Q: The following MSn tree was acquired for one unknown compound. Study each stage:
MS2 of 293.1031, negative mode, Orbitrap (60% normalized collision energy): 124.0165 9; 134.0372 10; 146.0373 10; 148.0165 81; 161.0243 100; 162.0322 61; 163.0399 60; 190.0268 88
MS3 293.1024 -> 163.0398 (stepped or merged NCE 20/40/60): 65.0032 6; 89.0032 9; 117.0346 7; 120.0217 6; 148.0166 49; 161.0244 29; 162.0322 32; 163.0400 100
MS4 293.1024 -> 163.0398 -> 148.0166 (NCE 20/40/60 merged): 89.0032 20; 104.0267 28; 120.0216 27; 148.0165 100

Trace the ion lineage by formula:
C15H17O6- -(C6H10O3)-> C9H7O3- -(CH3)-> C8H4O3-
1. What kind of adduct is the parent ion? [M-H]-
2. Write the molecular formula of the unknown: C15H18O6
3. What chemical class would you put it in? Isocoumarins and derivatives
4. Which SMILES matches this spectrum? c1(OC)cc(O)c2c(=O)oc(CC(O)CC(C)O)cc2c1
5. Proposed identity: 3-(2,4-dihydroxypentyl)-8-hydroxy-6-methoxyisochromen-1-one
